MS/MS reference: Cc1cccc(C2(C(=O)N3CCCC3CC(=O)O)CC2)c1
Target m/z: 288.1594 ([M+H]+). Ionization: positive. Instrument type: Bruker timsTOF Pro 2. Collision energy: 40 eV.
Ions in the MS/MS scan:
"91.0539","35"
"114.0558","42"
"115.0569","37"
"116.0640","27"
"129.0673","73"
"131.0859","100"
Ion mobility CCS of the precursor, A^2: 165.3
